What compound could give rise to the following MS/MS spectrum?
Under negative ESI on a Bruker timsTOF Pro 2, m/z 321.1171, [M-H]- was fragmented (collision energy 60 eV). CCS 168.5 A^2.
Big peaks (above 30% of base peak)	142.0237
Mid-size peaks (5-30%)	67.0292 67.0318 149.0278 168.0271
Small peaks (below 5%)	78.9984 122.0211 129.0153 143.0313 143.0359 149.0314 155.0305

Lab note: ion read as [M-H]-, so M = 321.1171 + 1.0073 = 322.1244 Da.
Formula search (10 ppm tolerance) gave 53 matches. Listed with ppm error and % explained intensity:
C10H22N6O2S2 -0.6 ppm, 98%
C15H16F2N4O2 +0.8 ppm, 99%
C8H16F2N10S -1.4 ppm, 98%
C18H15FN4O +4.3 ppm, 98%
C15H19FN4OS -6.2 ppm, 100%
Fragment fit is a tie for C15H16F2N4O2 and C15H19FN4OS. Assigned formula C15H16F2N4O2 (+0.8 ppm, RDBE 9).
With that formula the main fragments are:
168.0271 C8H4F2NO-, loss of C7H11N3O
67.0292 C3H3N2-, loss of C12H12F2N2O2
Substructures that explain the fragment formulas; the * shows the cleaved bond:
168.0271 *NC1COc2cc(F)cc(F)c21
67.0292 *n1ccnc1
With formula C15H16F2N4O2, the structure that explains the spectrum is O=C(NCCCn1ccnc1)NC1COc2cc(F)cc(F)c21.
Stereochemistry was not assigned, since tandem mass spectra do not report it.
